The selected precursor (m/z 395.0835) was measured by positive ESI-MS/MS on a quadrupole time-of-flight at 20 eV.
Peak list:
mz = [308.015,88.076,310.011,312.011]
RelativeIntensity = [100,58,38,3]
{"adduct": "[M+H]+", "formula": "C18H19ClN2O4S", "smiles": "O=C(Nc1sc2c(c1C(=O)N1CCOCC1)CCCC2)c1ccc(Cl)o1"}
